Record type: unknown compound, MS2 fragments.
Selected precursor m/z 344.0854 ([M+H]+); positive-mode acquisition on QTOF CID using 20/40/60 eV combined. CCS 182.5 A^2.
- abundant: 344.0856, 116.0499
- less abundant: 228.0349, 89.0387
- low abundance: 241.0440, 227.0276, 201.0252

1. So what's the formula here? C20H13N3OS
2. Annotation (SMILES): N#Cc1ccc(Cn2cnc3scc(-c4ccccc4)c3c2=O)cc1
